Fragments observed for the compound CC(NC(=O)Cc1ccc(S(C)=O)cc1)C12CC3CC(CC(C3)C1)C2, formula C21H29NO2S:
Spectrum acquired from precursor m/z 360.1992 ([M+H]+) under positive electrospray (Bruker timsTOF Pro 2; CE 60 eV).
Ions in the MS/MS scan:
strong (>30%): 79.0547 81.0704 91.0547 93.0705 107.0860 121.1019 137.0427 139.0221
